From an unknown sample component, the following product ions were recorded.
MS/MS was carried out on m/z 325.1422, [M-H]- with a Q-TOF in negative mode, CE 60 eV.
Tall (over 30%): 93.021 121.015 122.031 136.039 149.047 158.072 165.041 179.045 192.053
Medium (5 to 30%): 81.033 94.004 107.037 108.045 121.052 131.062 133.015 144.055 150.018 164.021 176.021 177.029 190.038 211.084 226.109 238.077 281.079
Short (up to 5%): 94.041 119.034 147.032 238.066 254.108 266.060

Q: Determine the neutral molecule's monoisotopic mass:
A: 326.1491
Q: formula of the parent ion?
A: C16H17N6O2-
Q: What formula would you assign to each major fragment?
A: 192.053 C7H6N5O2-; 179.045 C6H5N5O2-; 165.041 C6H5N4O2-; 149.047 C6H5N4O-; 121.015 C4HN4O-
Q: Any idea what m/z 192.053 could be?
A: C7H6N5O2-
Q: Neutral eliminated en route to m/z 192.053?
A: C9H11N
Q: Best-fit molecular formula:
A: C16H18N6O2
Q: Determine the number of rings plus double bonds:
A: 11
Q: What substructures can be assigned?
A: aniline nitrogen; pyridine; imidazole; pyrimidine
Q: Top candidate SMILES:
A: Cn1c(=O)[nH]c(=O)c2nc(NCC3(c4ccccn4)CCC3)[nH]c21
